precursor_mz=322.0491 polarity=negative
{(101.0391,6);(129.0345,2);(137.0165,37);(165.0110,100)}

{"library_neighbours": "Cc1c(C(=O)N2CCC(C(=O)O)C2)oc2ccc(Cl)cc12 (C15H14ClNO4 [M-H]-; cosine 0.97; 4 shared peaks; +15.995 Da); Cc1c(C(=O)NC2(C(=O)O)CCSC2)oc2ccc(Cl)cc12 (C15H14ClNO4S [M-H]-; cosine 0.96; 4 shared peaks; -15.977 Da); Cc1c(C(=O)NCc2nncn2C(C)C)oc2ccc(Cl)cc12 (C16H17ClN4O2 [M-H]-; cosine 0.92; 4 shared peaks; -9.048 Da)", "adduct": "[M-H]-", "candidate_formulas": "C15H14ClNO5 (+1.0 ppm), C9H16ClF2NO7 (-6.1 ppm), C14H15ClN3O2P (-8.2 ppm), C9H12ClF2N7S (+10.0 ppm); 84 CHNOPSFCl formulas within 10 ppm", "formula": "C15H14ClNO5", "fragments": "165.0110 C9H6ClO-, 137.0165 C8H6Cl-, 101.0391 C8H5-", "smiles": "Cc1c(C(=O)N2CCOCC2C(=O)O)oc2ccc(Cl)cc12", "instrument": "Bruker timsTOF Pro 2", "collision_energy": "40 eV", "ccs": "180.1"}
